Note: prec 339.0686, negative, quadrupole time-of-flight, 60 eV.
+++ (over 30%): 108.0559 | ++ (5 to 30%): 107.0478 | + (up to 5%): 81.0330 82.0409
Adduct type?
[M-H]-
Which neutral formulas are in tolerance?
C14H17ClN4O2S (-0.6 ppm), C7H16F4N6OS2 (-1.3 ppm), C12H11ClF2N8 (-1.3 ppm), C10H16N2O11 (+1.4 ppm), C7H20Cl2FN6O2P (+3.6 ppm); 110 CHNOPSFCl formulas within 10 ppm
Chemical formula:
C14H17ClN4O2S
Note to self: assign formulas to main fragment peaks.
108.0559 C5H6N3-
Compute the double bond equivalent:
8
Best-matching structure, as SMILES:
Cc1cccc(Cl)c1S(=O)(=O)NCCn1cnnc1C1CC1
